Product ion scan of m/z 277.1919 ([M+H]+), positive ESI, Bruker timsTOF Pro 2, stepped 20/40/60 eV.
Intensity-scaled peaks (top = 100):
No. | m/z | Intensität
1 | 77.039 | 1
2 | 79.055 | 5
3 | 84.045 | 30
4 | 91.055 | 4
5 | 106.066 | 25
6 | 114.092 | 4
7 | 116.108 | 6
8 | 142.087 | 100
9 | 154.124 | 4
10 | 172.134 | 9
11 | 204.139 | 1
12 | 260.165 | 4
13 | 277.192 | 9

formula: C16H24N2O2
smiles: CC1CN(C(=O)C(C)C(N)c2ccccc2)C(C)CO1
